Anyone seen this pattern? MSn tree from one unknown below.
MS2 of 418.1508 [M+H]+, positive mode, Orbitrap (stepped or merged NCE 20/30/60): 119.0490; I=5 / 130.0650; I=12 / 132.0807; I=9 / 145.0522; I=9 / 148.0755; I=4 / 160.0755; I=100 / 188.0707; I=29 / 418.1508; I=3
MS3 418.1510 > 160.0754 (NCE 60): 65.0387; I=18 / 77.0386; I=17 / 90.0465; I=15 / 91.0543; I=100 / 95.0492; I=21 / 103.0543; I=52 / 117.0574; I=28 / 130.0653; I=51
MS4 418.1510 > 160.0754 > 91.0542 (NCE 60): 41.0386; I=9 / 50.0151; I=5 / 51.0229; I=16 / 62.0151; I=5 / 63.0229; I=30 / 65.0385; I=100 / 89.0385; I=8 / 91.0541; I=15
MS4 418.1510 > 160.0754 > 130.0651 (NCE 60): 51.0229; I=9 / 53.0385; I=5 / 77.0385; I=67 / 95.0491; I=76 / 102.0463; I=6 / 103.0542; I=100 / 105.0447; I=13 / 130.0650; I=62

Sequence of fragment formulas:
C22H20N5O4+ -(C12H10N4O3)-> C10H10NO+ -(C3H3NO)-> C7H7+
C22H20N5O4+ -(C12H10N4O3)-> C10H10NO+ -(CH2O)-> C9H8N+
Which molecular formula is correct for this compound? C22H19N5O4
Elucidated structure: CC1(c2cccc(-c3noc(CN4CCc5ccccc5C4=O)n3)c2)NC(=O)NC1=O
